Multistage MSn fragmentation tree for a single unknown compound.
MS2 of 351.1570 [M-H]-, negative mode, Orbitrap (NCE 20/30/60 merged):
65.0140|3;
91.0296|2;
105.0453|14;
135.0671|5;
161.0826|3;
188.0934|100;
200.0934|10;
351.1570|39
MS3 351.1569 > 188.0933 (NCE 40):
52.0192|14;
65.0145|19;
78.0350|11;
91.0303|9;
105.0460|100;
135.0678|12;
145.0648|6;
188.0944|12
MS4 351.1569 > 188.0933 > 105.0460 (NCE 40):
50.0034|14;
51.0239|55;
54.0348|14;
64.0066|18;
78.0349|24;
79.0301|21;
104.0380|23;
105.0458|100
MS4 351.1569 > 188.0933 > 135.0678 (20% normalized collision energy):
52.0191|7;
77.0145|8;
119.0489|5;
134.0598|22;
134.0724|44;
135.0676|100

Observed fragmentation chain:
C18H19N6O2- -(C9H9NO2)-> C9H10N5- -(C3H5N3)-> C6H5N2-
C18H19N6O2- -(C9H9NO2)-> C9H10N5- -(C3H3N)-> C6H7N4-
Formula	C18H20N6O2
Smiles	C1C(c2n[nH]c(CC)n2)c2[nH]ncc2CN1C(=O)c1ccc(OC)cc1
